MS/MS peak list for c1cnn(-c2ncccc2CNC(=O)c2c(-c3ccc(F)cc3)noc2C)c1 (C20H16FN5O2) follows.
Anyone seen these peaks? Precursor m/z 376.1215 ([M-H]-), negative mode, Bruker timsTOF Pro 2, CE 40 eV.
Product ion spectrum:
#|mz|Rel. Int.|annotation
1|67.030|3|C3H3N2-
2|82.030|100|C4H4NO-
3|111.026|6|
4|117.045|20|C7H5N2-
5|121.046|11|
6|133.033|14|C8H4FN-
7|134.041|36|C8H5FN-
8|176.052|28|C10H7FNO-
9|189.046|7|
10|189.052|2|
11|199.060|3|C10H7N4O-
12|231.057|6|C12H8FN2O2-
CCS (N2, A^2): 186.9
